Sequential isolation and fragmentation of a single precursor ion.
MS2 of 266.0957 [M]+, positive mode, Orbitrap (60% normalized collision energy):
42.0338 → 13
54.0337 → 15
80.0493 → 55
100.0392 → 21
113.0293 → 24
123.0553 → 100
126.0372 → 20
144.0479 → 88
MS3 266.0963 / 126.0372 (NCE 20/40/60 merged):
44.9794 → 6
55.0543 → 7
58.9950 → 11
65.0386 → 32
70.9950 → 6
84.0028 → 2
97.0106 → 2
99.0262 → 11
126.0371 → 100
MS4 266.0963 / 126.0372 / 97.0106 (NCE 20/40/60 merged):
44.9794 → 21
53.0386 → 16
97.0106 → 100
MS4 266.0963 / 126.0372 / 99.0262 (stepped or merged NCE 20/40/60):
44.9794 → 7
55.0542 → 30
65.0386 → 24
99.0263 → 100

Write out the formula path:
C12H16N3O2S+, minus C6H8N2O2 gives C6H8NS+, minus CH3N gives C5H5S+
C12H16N3O2S+, minus C6H8N2O2 gives C6H8NS+, minus CHN gives C5H7S+
formula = C12H16N3O2S+
smiles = Cc1ncc(C[n+]2csc(CCO)c2C)c(=O)[nH]1
name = Oxythiamine
